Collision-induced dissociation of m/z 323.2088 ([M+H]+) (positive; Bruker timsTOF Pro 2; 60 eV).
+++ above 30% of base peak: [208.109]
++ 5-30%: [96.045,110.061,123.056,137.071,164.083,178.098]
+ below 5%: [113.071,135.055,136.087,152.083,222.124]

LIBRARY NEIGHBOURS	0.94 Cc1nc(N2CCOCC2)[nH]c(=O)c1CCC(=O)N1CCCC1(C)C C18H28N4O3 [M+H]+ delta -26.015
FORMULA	C16H26N4O3
FRAGMENTS	208.109 C10H14N3O2+, 164.083 C8H10N3O+, 96.045 C5H6NO+
SMILES	Cc1nc(N2CCOCC2)[nH]c(=O)c1CCC(=O)NCC(C)C
NAME	3-[4-methyl-2-(morpholin-4-yl)-6-oxo-1,6-dihydropyrimidin-5-yl]-N-(2-methylpropyl)propanamide
